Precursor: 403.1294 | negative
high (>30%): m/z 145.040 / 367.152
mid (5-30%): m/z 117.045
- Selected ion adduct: [M+Cl]-
- Formulas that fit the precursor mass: C18H20N6O3 (+0.8 ppm), C16H30FO4PS (+3.7 ppm), C17H25ClN4O3 (-4.1 ppm), C17H24N2O7 (+4.5 ppm); 40 CHNOPSFCl formulas within 5 ppm
- Chemical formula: C18H20N6O3
- Formula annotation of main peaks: 367.152 C18H19N6O3-, 145.040 C8H5N2O-, 117.045 C7H5N2-
- Please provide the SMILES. O=C(C(O)C(O)c1nc2ccccc2[nH]1)N1CCN(c2ncccn2)CC1
- Instrument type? Orbitrap ID-X
- CE: stepped or merged NCE 15/20/60
